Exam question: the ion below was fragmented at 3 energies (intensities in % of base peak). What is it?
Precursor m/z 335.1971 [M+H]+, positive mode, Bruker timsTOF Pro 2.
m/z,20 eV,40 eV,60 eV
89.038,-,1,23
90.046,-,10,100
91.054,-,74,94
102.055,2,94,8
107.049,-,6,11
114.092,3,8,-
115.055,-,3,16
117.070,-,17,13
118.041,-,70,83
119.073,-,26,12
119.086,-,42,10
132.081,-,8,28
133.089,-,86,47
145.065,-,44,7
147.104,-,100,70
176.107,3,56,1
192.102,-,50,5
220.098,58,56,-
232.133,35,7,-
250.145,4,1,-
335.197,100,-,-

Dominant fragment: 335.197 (C18H27N2O4+) at low energy, 90.046 (C7H6+) at high energy.
Q: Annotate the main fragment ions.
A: 232.133 C14H18NO2+; 220.098 C12H14NO3+; 192.102 C11H14NO2+; 176.107 C11H14NO+; 147.104 C10H13N+; 145.065 C10H9O+; 133.089 C9H11N+; 132.081 C9H10N+
Q: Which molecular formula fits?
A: C18H26N2O4
Q: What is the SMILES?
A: CC1CN(Cc2ccc(C(=O)N(C)C(C)C(=O)O)cc2)CC(C)O1
